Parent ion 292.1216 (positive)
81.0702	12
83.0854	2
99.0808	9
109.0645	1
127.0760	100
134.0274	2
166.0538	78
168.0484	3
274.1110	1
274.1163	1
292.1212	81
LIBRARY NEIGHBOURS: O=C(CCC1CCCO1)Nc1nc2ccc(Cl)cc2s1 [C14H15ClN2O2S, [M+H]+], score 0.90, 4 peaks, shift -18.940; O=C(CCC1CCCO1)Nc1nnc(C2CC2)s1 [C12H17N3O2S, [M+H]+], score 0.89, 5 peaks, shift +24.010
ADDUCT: [M+H]+
FORMULA: C12H21NO5S
FRAGMENTS: 166.0538 C5H12NO3S+; 127.0760 C7H11O2+; 81.0702 C6H9+
GROUPS: amide, sulfone, methoxy
SMILES: C1(C(=O)NC2CS(=O)(=O)CC2OC)CCOC(C)C1
INSTRUMENT: Bruker timsTOF Pro 2
COLLISION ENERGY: 20 eV
CCS: 163.0
